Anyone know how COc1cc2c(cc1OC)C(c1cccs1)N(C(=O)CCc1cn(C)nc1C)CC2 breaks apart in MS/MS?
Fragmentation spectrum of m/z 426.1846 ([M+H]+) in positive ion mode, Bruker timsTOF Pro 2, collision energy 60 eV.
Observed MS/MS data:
**Strong [30-100%]** 109.076 [C6H9N2+], 176.071 [C10H10NO2+], 177.079 [C10H11NO2+], 192.103 [C11H14NO2+]
**Medium [5-30%]** 97.011 [C5H5S+], 131.073 [C9H9N+], 146.061, 148.076 [C9H10NO+], 150.068, 159.069 [C10H9NO+], 160.076 [C10H10NO+], 161.084 [C10H11NO+], 165.092 [C10H13O2+]
**Weak [0-5%]** 147.068 [C9H9NO+], 151.087 [C8H11N2O+], 213.037 [C13H9OS+]
CCS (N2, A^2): 196.8
